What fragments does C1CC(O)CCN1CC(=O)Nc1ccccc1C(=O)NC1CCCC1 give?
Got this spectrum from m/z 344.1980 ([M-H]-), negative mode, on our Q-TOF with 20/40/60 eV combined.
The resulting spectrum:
203.119   100 / 344.200   91 / 92.050   44 / 117.047   8 / 270.161   3 / 118.030   2
CCS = 192.4
